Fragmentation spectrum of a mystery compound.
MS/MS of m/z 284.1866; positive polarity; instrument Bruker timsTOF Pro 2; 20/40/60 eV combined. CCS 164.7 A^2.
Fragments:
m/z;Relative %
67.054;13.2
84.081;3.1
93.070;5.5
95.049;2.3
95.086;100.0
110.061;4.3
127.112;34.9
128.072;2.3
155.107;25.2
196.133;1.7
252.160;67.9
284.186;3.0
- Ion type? [M+H]+
- Which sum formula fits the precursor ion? C15H26NO4+
- For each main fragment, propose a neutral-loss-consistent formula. 252.160 C14H22NO3+, 155.107 C9H15O2+, 127.112 C8H15O+, 95.086 C7H11+, 67.054 C5H7+
- Any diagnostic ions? 84.081 = tetrahydropyridinium (piperidine type)
- Which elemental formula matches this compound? C15H25NO4
- Resolved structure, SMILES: N1(C(=O)C2(CCOC)CCCC2)CCC(C(=O)O)CC1
- Compound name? 1-[1-(2-methoxyethyl)cyclopentanecarbonyl]piperidine-4-carboxylic acid
